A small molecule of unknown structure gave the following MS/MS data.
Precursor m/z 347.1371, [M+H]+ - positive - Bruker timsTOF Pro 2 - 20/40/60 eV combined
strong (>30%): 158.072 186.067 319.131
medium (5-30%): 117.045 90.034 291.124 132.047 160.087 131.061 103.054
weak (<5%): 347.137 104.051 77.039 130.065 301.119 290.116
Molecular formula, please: C17H14N8O. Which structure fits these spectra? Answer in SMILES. c1(NC(=O)c2cccc(-c3n[nH]c(C)n3)c2)cccc(-c2nnn[nH]2)c1.
